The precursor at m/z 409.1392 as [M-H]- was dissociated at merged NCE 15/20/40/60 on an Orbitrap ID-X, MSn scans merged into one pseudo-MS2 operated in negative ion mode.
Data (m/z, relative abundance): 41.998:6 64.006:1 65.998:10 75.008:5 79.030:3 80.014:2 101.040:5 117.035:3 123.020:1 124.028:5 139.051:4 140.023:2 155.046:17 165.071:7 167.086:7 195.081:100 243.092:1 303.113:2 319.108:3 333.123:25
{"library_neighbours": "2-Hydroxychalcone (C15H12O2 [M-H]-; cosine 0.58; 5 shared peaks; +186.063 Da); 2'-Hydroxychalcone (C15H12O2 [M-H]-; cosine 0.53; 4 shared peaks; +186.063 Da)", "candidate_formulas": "C16H28F5O2PS (-0.7 ppm), C17H29Cl2FN4S (-2.3 ppm), C22H22N2O6 (-3.2 ppm), C15H27F4O6P (-4.1 ppm), C12H25F3N4O6S (+4.4 ppm); 89 CHNOPSFCl formulas within 5 ppm", "formula": "C22H22N2O6", "fragments": "333.123 C20H17N2O3-; 195.081 C14H11O-; 155.046 C6H7N2O3-", "rdbe": "13", "class": "Benzene and substituted derivatives / Diphenylmethanes", "smiles": "COc1cc(OC)nc(OC(C(=O)O)C(OC)(c2ccccc2)c2ccccc2)n1", "name": "Darusentan"}
